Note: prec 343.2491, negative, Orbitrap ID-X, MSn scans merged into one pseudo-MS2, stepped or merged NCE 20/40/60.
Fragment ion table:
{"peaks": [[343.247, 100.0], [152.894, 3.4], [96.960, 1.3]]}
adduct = [M-H]-
neutral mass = 344.2563
candidate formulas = C19H36O5 (+0.3 ppm), C13H29FN10 (+0.9 ppm), C20H40S2 (-2.2 ppm), C20H37FOS (+4.2 ppm); 7 CHNOPSFCl formulas within 5 ppm
formula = C19H36O5
